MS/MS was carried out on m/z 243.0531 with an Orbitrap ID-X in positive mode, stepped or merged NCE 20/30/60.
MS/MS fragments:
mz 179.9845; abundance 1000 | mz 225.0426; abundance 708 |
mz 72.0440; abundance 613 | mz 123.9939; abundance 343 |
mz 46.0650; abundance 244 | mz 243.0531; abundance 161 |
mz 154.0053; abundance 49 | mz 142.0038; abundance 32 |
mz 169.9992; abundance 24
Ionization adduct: [M+H]+. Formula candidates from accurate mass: C10H11ClN2O3 (0.0 ppm), C8H13ClF2N2S (+0.9 ppm), C5H12Cl2N6O (+3.5 ppm), C11H6F4N2 (-3.7 ppm), C7H12ClFN2O4 (-4.7 ppm); 12 CHNOPSFCl formulas within 5 ppm. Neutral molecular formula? C10H11ClN2O3. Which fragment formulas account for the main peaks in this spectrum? 225.0426 C10H10ClN2O2+, 179.9845 C8H3ClNO2+, 72.0440 C3H6NO+. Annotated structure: CN(C)C(=O)Nc1ccc(Cl)c(C(=O)O)c1. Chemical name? 2-chloro-5-[(dimethylcarbamoyl)amino]benzoic acid.
